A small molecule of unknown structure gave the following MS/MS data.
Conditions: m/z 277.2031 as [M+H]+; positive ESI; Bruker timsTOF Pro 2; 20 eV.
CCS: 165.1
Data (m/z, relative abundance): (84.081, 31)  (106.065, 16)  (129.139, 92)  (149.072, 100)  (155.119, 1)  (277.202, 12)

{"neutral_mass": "276.1950", "fragments": "149.072 C8H9N2O+; 129.139 C7H17N2+; 106.065 C7H8N+; 84.081 C5H10N+", "diagnostic_ions": "84.081 = tetrahydropyridinium (piperidine type)", "formula": "C15H24N4O", "rdbe": "6", "smiles": "CC(NC(=O)N1CCCC(N(C)C)C1)c1ccccn1", "name": "3-(dimethylamino)-N-[1-(pyridin-2-yl)ethyl]piperidine-1-carboxamide"}
